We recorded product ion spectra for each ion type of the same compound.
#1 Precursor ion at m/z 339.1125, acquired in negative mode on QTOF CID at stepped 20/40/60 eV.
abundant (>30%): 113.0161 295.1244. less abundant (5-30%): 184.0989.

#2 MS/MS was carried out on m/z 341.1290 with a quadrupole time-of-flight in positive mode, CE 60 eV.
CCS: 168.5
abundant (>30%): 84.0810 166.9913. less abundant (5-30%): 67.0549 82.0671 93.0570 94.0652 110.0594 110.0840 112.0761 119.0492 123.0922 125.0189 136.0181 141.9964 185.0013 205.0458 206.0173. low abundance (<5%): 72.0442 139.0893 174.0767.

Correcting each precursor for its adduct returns 340.1198 from 339.1125 as [M-H]-, 340.1217 from 341.1290 as [M+H]+.
- Which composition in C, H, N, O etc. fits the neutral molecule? C14H20N4O4S
- What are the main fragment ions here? from the [M-H]- precursor, 295.1244 C13H19N4O2S-
- Best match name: 2-({[1-(dimethylcarbamoyl)piperidin-4-yl]formamido}methyl)-1,3-thiazole-4-carboxylic acid
- Which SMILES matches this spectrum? CN(C)C(=O)N1CCC(C(=O)NCc2nc(C(=O)O)cs2)CC1
